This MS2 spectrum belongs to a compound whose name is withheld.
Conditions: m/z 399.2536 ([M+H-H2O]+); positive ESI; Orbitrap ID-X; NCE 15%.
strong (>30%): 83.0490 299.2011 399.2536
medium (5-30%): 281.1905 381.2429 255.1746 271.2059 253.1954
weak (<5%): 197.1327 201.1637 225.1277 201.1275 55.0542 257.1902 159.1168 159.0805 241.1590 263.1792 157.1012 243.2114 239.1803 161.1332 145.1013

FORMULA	C25H36O5
NAME	vibsanin B
SMILES	CC(C)=CCCC1(C)C=CC(OC(=O)C=C(C)C)C(C)(O)C=CC(=O)C(CO)=CC1
MAIN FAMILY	Adoxaceae
